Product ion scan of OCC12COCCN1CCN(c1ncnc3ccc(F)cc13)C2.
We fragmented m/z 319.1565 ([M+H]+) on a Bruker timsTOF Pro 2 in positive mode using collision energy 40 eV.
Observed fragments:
│ mass/charge │ Abund │ Annotation │
│ 98.0605 │ 0.03 │ C5H8NO+ │
│ 112.0761 │ 0.11 │ C6H10NO+ │
│ 138.0919 │ 0.06 │  │
│ 141.1027 │ 0.05 │ C7H13N2O+ │
│ 142.0865 │ 0.06 │ C7H12NO2+ │
│ 147.0359 │ 0.04 │ C8H4FN2+ │
│ 149.0517 │ 0.15 │ C8H6FN2+ │
│ 163.0671 │ 0.15 │  │
│ 164.0640 │ 0.05 │ C8H7FN3+ │
│ 176.0631 │ 0.09 │ C9H7FN3+ │
│ 188.0633 │ 0.06 │ C10H7FN3+ │
│ 189.0702 │ 0.03 │  │
│ 190.0780 │ 1.00 │ C10H9FN3+ │
│ 202.0777 │ 0.04 │ C11H9FN3+ │
│ 204.0937 │ 0.03 │ C11H11FN3+ │
│ 214.0782 │ 0.13 │ C12H9FN3+ │
│ 216.0940 │ 0.06 │ C12H11FN3+ │
│ 232.0889 │ 0.05 │ C12H11FN3O+ │
│ 301.1467 │ 0.06 │ C16H18FN4O+ │
│ 319.1579 │ 0.37 │ C16H20FN4O2+ │
